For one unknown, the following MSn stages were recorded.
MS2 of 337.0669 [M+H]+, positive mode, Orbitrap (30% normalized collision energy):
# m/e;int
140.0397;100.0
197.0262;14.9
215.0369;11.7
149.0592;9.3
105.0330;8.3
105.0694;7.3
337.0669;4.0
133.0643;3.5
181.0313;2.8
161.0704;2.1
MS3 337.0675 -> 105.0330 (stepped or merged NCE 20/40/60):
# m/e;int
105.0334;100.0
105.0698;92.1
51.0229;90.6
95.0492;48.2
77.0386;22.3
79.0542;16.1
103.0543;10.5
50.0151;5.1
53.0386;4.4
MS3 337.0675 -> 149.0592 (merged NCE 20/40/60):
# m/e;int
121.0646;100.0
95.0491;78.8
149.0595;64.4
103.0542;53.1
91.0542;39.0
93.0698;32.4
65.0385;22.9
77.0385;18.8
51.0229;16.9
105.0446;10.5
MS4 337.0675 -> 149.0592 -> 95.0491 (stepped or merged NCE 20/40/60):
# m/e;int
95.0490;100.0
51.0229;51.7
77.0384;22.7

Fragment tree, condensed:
C15H17N2O3S2+ -(C8H12N2O2S2)-> C7H5O+
FORMULA: C15H16N2O3S2
SMILES: CSc1ccc(NS(=O)(=O)c2cccc3c2OCCC3)nc1
